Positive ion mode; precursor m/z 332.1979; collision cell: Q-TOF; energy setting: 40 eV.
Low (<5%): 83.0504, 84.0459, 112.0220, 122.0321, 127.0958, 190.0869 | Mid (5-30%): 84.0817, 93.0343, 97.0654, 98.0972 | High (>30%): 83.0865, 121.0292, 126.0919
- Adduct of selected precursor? [M+H]+
- What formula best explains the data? C18H25N3O3
- Proposed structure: C1CC(C)CCN1C(=O)N1CCN(C(=O)c2cccc(O)c2)CC1
